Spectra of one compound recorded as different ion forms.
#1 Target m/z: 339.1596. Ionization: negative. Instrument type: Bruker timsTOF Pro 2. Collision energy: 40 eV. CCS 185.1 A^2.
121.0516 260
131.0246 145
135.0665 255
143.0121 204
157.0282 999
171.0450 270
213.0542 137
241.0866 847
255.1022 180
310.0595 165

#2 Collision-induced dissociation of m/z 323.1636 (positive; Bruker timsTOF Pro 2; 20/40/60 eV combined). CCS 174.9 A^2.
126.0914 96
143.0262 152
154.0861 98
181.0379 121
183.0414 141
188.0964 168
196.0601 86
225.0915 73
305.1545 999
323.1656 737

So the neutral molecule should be 340.1669 from 339.1596 as [M-H]-, 340.1669 from 323.1636 as [M+H-H2O]+.
Formula: C16H25ClN4O2
Fragments: from the [M-H]- precursor, 241.0866 C10H14ClN4O-, 157.0282 C5H6ClN4-, 143.0121 C4H4ClN4-, 135.0665 C6H7N4-, 121.0516 C5H5N4-
Name: 1-({5-chloro-2-[(2-cyclopropyl-2-hydroxypropyl)amino]pyrimidin-4-yl}amino)-2-cyclopropylpropan-2-ol
Smiles: CC(O)(CNc1ncc(Cl)c(NCC(C)(O)C2CC2)n1)C1CC1
